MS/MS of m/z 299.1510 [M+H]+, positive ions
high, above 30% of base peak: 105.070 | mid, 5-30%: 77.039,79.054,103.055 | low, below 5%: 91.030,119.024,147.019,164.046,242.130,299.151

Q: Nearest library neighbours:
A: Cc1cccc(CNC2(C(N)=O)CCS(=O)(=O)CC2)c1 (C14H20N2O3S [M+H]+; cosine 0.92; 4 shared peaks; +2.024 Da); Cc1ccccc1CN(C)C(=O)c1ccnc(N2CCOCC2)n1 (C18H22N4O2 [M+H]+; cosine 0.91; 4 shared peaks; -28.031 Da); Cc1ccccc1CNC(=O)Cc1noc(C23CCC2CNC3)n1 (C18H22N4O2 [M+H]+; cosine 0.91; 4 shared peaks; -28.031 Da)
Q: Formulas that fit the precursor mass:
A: C10H24Cl2N6 (-0.8 ppm), C16H18N4O2 (+2.5 ppm), C12H26O6S (-4.3 ppm), C9H23FN6S2 (+9.3 ppm); 29 CHNOPSFCl formulas within 10 ppm
Q: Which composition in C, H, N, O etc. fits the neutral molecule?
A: C16H18N4O2
Q: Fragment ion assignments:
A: 105.070 C8H9+; 79.054 C6H7+; 77.039 C6H5+
Q: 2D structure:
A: Cc1ccc(CN(C)C(=O)Nc2cccc(C(N)=O)n2)cc1
Q: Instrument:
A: Bruker timsTOF Pro 2
Q: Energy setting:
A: 20/40/60 eV combined
Q: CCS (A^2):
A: 171.2
